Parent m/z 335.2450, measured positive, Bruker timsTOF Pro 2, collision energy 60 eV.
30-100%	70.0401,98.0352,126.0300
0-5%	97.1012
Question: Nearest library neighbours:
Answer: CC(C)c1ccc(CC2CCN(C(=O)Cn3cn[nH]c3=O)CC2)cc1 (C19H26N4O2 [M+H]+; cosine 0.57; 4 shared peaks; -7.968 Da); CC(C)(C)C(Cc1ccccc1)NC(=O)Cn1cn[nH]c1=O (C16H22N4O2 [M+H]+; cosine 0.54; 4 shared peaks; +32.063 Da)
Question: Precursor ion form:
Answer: [M+H]+
Question: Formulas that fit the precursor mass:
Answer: C18H30N4O2 (+2.5 ppm), C18H38OS2 (+3.9 ppm), C23H30N2 (-9.5 ppm); 13 CHNOPSFCl formulas within 10 ppm
Question: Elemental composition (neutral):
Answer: C18H30N4O2
Question: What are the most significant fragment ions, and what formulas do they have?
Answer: 126.0300 C4H4N3O2+; 98.0352 C3H4N3O+; 97.1012 C7H13+; 70.0401 C2H4N3+
Question: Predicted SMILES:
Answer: CC1CCC(N(C(=O)Cn2cnn(C(C)(C)C)c2=O)C2CC2)CC1
